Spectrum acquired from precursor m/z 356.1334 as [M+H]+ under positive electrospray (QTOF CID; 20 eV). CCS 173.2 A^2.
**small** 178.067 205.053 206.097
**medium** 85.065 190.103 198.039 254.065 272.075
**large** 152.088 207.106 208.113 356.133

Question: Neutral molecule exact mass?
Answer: 355.1254
Question: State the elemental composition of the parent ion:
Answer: C17H23FNO4S+
Question: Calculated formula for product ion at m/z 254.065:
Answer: C12H13FNO2S+
Question: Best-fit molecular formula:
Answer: C17H22FNO4S
Question: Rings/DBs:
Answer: 7
Question: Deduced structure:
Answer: CC(C(=O)N1CCCc2cccc(F)c21)S(=O)(=O)C1CCOCC1
